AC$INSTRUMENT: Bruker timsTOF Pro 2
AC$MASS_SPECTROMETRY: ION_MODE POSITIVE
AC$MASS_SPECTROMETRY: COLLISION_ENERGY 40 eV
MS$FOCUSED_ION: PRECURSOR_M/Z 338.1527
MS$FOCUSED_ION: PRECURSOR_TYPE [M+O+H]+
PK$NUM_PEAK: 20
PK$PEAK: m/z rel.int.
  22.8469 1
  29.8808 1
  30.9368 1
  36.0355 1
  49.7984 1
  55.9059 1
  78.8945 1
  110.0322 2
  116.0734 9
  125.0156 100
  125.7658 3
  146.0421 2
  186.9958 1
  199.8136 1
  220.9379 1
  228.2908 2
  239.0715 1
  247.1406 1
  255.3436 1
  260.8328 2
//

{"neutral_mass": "321.1496", "formula": "C18H24ClNO2", "precursor_ion": "C18H25ClNO3+", "groups": "carboxylic acid, tertiary amine, benzene ring, aryl chloride", "smiles": "O=C(O)CCCN(Cc1ccc(Cl)cc1)CC1CC2CC2C1"}
